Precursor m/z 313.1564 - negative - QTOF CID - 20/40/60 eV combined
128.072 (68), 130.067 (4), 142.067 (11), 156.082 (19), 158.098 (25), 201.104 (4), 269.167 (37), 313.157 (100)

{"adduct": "[M-H]-", "candidate_formulas": "C11H28ClN4O2P (-0.5 ppm), C18H22N2O3 (+2.0 ppm), C15H26N2O3S (-8.7 ppm), C12H27ClN2O5 (+9.0 ppm); 36 CHNOPSFCl formulas within 10 ppm", "formula": "C18H22N2O3", "fragments": "269.167 C17H21N2O-; 158.098 C11H12N-; 128.072 C6H10NO2-", "groups": "carboxylic acid, amide, benzene ring, indole, piperidine", "smiles": "Cn1cc(CCC(=O)N2CCCC(C(=O)O)C2)c2ccccc21", "name": "1-[3-(1-methyl-1H-indol-3-yl)propanoyl]piperidine-3-carboxylic acid"}
